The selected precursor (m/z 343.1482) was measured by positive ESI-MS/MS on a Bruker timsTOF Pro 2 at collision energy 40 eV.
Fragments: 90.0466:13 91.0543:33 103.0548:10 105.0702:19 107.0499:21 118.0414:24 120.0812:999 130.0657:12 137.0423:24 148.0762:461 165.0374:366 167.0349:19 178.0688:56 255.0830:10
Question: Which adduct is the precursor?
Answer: [M+H]+
Question: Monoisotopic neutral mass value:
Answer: 342.1402
Question: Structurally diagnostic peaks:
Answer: 91.0543 = benzyl/tropylium
Question: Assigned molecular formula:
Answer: C19H22N2O2S
Question: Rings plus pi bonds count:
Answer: 10
Question: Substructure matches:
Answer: amide; benzene ring; thiophene
Question: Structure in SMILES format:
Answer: CNC(=O)c1ccc(CN(C)C(=O)c2cc3c(s2)CCCC3)cc1
